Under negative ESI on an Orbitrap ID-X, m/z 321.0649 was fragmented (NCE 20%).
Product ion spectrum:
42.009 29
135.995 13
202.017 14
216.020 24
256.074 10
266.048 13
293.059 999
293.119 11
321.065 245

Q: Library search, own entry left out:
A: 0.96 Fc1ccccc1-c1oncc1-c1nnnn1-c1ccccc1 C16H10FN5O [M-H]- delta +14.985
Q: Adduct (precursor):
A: [M-H]-
Q: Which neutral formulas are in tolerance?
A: C15H21Cl2FS (-1.0 ppm), C8H21Cl2N4O3P (-2.0 ppm), C16H11ClN6 (-3.7 ppm), C10H15ClF4N2O3 (+4.5 ppm); 40 CHNOPSFCl formulas within 5 ppm
Q: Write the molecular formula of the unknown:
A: C16H11ClN6
Q: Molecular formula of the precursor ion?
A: C16H10ClN6-
Q: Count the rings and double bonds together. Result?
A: 14
Q: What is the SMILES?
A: Clc1ccccc1-c1[nH]ncc1-c1nnnn1-c1ccccc1
